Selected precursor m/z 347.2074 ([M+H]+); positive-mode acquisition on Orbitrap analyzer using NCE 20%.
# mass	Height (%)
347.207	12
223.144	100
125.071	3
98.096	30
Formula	C18H26N4O3
Precursor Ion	C18H27N4O3+
Smiles	C1(COc2ncnc(C)c2C)CCN(C(=O)C2CCC(=O)NC2)CC1
